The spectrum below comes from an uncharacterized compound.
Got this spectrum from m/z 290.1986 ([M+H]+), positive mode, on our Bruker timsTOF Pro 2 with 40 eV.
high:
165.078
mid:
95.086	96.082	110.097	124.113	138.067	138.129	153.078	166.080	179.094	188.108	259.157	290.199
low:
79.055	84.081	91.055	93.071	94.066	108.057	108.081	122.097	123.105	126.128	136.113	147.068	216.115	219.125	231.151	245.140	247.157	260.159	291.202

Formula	C15H23N5O
Smiles	CNC(=O)c1ccc(N2CCC3(CCCN(C)C3)C2)nn1
